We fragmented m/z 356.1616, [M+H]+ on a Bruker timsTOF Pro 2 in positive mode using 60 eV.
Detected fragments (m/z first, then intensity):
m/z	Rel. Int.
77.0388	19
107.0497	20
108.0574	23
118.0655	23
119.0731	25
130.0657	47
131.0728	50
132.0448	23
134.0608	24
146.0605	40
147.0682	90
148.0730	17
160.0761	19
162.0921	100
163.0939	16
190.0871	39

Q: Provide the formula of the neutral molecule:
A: C19H21N3O4
Q: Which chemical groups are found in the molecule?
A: amide, lactam, methoxy, benzene ring
Q: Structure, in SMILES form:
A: COc1cccc(N2CC(NC(=O)c3noc4c3CCCC4)CC2=O)c1
